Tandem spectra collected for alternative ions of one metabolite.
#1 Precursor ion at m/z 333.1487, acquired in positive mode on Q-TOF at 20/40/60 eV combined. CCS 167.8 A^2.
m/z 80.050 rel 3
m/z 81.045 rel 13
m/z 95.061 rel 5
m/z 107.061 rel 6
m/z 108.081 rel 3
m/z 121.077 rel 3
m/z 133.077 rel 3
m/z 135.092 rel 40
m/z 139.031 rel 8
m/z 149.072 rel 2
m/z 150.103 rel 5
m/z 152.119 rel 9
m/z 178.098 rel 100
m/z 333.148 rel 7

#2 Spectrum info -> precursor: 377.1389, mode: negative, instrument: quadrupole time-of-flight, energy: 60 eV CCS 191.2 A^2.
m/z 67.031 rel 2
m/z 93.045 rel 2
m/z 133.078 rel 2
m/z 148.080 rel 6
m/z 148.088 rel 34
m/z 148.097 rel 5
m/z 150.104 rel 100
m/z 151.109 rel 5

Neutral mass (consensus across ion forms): 332.1414 from 333.1487 as [M+H]+; 332.1407 from 377.1389 as [M+HCOO]-
1. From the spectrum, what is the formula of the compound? C17H21ClN4O
2. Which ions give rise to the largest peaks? from the [M+HCOO]- precursor, 150.104 C8H12N3-, 148.088 C8H10N3-
3. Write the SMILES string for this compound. Cc1ccc(Cl)cc1CNC(=O)N1CCC(c2ccn[nH]2)CC1
